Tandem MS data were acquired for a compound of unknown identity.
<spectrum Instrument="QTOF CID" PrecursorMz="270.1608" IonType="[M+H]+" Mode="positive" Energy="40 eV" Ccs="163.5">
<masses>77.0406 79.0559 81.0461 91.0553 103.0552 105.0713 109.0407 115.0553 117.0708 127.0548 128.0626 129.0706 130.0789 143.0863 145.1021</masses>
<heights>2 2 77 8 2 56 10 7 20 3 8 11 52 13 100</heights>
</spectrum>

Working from [M+H]+: M = 270.1608 - 1.0073 = 269.1535 Da.
The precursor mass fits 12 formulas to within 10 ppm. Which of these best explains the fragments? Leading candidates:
C13H20FN3O2 -1.6 ppm, 91%
C16H19N3O +2.6 ppm, 100%
C9H16FN9 +8.4 ppm, 97%
C13H23N3OS -9.9 ppm, 89%
m/z 109.0407 is explained by C16H19N3O as C5H5N2O+; no subformula of C9H16FN9 matches it.
Highest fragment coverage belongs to C16H19N3O, which deviates by +2.6 ppm and has RDBE 9.
Sub-formulas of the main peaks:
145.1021 C11H13+, loss of C5H7N3O
143.0863 C11H11+, loss of C5H9N3O
130.0789 C10H10+, loss of C6H10N3O
129.0706 C10H9+, loss of C6H11N3O
117.0708 C9H9+, loss of C7H11N3O
105.0713 C8H9+, loss of C8H11N3O
81.0461 C4H5N2+, loss of C12H15NO
The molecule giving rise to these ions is Cc1cccc(CC2CN(C(=O)Cc3ccn[nH]3)C2)c1 (C16H19N3O).
